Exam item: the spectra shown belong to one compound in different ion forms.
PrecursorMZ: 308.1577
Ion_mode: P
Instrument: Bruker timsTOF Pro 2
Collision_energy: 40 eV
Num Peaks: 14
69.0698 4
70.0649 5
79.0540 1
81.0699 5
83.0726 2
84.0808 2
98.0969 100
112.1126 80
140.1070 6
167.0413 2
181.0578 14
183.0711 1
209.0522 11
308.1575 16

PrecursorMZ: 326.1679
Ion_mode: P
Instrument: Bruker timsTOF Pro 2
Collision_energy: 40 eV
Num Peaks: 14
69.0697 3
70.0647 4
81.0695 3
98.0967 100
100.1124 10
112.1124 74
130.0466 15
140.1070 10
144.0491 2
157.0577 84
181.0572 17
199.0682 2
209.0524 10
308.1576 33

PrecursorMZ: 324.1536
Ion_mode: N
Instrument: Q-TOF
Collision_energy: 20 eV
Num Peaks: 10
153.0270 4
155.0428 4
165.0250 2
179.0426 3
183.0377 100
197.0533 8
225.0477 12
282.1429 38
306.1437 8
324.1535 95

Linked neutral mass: 325.1610 from 308.1577 as [M+H-H2O]+; 325.1606 from 326.1679 as [M+H]+; 325.1609 from 324.1536 as [M-H]-
- Neutral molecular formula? C16H21F2N3O2
- Which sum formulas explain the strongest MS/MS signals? from the [M-H]- precursor, 306.1437 C16H18F2N3O-, 282.1429 C14H18F2N3O-, 225.0477 C10H7F2N2O2-, 197.0533 C9H7F2N2O-, 183.0377 C8H5F2N2O-
- What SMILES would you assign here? CC(=O)Nc1cc(F)c(F)cc1NCC(=O)N1CCCC(C)C1
